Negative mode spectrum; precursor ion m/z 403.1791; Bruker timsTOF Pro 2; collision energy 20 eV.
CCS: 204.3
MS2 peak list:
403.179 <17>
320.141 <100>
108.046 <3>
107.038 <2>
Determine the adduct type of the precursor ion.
[M-H]-
What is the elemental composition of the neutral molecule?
C23H24N4O3
Major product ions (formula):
320.141 C19H18N3O2-; 108.046 C6H6NO-
Elucidated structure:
O=C(Nc1cccc(C(=O)N2CCCCC2c2nc3ccccc3o2)c1)NC1CC1
